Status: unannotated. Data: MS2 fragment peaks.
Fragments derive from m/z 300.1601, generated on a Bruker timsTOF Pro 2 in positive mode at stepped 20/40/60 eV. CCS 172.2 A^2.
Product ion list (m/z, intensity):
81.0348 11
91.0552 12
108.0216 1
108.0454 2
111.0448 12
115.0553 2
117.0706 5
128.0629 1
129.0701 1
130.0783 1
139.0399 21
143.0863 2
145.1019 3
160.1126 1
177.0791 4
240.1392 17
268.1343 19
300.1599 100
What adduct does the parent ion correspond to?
[M+H]+
Q: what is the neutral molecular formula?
C18H21NO3
Which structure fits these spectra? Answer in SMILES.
COCc1ccc(C(=O)N2CCC(Cc3ccccc3)C2)o1
Identity:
3-benzyl-1-[5-(methoxymethyl)furan-2-carbonyl]pyrrolidine
